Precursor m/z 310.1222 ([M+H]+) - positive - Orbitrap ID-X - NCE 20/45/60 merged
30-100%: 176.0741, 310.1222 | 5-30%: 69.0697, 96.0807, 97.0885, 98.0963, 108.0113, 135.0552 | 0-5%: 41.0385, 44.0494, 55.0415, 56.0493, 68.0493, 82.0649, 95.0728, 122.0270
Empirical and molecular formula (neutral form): C14H19N3O3S. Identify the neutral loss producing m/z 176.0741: C7H6N2O. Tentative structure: CS(=O)(=O)N1CCC(CNc2nc3ccccc3o2)CC1.
